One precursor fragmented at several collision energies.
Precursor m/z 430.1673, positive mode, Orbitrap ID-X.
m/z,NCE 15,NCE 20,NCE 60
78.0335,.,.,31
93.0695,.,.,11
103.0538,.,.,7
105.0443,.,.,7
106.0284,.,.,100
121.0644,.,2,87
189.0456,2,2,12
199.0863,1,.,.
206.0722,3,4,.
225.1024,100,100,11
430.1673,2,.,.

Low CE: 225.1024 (C14H13N2O+) most intense. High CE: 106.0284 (C6H4NO+) most intense.
Adduct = [M+H]+
Fragments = 225.1024 C14H13N2O+, 189.0456 C10H6FN2O+, 106.0284 C6H4NO+, 78.0335 C5H4N+
Formula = C24H20FN5O2
Smiles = CC(NC(=O)c1cn[nH]c1-c1ccccc1F)c1ccc(NC(=O)c2ccncc2)cc1
